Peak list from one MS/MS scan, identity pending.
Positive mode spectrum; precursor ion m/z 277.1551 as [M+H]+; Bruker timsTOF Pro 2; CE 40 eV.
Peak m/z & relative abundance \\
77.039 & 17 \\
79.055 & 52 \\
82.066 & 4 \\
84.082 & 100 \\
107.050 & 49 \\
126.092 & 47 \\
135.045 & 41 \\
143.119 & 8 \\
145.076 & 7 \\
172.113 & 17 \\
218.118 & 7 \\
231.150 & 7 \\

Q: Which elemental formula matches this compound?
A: C15H20N2O3
Q: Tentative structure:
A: CC(=O)NC1CCCN(C(C(=O)O)c2ccccc2)C1
Q: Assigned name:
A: 2-(3-acetamidopiperidin-1-yl)-2-phenylacetic acid
